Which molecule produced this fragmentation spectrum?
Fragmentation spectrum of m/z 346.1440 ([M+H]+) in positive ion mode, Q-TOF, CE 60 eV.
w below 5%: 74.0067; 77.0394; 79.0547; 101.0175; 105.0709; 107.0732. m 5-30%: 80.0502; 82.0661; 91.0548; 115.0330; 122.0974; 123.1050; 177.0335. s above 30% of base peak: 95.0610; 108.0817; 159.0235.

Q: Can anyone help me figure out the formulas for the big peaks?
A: 123.1050 C8H13N+, 122.0974 C8H12N+, 95.0610 C5H7N2+, 91.0548 C7H7+, 82.0661 C5H8N+
Q: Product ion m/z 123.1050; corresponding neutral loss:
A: C6H11N2O5S
Q: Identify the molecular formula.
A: C14H23N3O5S
Q: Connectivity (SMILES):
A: Cc1nc(S(=O)(=O)N2CCC(O)(C(C)(C)C(=O)O)CC2)cn1C
Q: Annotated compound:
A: 2-{1-[(1,2-dimethyl-1H-imidazol-4-yl)sulfonyl]-4-hydroxypiperidin-4-yl}-2-methylpropanoic acid
